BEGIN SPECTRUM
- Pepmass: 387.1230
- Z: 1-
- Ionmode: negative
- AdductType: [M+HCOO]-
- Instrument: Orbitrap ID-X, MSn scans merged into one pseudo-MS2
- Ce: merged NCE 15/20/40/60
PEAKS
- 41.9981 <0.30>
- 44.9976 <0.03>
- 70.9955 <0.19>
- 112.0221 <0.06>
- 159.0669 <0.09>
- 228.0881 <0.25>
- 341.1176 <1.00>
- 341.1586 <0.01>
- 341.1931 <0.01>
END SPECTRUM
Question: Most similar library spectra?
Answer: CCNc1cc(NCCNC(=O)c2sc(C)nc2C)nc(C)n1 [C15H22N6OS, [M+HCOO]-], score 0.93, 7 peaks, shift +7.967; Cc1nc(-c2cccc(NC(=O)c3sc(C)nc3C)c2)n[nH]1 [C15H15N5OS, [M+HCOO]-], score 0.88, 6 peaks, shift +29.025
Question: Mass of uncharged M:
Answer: 342.1263
Question: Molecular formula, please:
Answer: C16H18N6OS
Question: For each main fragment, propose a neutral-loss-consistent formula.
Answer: 341.1176 C16H17N6OS-, 228.0881 C11H10N5O-, 112.0221 C5H6NS-, 41.9981 CNO-
Question: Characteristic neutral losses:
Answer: CH2O2 (formic acid from the adduct) to 341.1176
Question: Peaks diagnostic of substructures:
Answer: 41.9981 = cyanate
Question: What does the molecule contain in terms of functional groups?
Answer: amide, thiazole, pyrimidine
Question: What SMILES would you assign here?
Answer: c1(NCCNC(=O)c2sc(C)nc2C)cc(-n2cccc2)ncn1
